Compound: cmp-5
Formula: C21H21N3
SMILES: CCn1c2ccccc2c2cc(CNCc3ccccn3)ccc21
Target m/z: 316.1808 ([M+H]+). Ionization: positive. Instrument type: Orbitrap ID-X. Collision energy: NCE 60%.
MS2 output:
m/z 208.1126   100 = C15H14N+ | 180.0812   54 = C13H10N+ | 193.0890   22 = C14H11N+ | 179.0735   7 = C13H9N+ | 192.0814   4 = C14H10N+ | 152.0623   2.
